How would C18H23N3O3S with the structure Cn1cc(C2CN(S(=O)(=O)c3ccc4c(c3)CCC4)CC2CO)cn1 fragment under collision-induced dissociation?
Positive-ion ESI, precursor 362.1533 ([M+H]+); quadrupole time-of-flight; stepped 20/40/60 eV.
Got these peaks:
91.055/9 94.066/4 95.061/13 115.055/20 117.071/42 121.077/11
135.092/16 139.087/15 145.076/5 147.092/11 153.103/15 162.103/6
163.111/5 165.103/4 181.032/19 280.101/5 344.144/9 362.155/100
CCS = 191.2
